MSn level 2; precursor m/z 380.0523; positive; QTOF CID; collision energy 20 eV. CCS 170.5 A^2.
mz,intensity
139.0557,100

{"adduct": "[M+H]+", "neutral_mass": "379.0445", "formula": "C18H15ClFNO3S", "groups": "methoxy, benzene ring, aryl fluoride, aryl chloride", "smiles": "c1(Cl)ccccc1-c1nc(CS(=O)Cc2ccc(OC)c(F)c2)co1"}
